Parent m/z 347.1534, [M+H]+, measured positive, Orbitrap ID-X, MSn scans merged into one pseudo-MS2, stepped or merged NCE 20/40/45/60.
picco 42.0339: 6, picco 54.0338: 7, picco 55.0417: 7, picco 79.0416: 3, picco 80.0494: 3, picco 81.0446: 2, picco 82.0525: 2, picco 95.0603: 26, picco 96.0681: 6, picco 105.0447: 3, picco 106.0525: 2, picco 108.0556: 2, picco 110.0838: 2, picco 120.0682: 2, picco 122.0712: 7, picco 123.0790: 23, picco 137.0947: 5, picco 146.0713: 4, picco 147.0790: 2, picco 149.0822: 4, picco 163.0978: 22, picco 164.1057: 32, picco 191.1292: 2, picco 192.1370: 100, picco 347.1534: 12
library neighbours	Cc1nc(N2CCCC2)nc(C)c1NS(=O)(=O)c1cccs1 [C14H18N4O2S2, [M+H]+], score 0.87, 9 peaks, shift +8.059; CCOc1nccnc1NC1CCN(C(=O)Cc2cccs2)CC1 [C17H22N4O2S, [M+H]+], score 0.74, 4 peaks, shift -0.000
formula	C17H22N4O2S
smiles	Cc1ccc(S(=O)(=O)Nc2c(C)nc(N3CCCC3)nc2C)cc1
